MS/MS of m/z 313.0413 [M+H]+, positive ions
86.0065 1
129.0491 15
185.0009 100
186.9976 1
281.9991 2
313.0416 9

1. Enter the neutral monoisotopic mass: 312.0335
2. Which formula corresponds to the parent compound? C13H13ClN2O3S
3. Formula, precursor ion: C13H14ClN2O3S+
4. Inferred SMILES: COc1cc(C(=O)N(C)Cc2nccs2)cc(Cl)c1O
5. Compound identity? 3-chloro-4-hydroxy-5-methoxy-N-methyl-N-[(1,3-thiazol-2-yl)methyl]benzamide
6. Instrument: Bruker timsTOF Pro 2
7. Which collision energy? 20 eV
8. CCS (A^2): 171.5
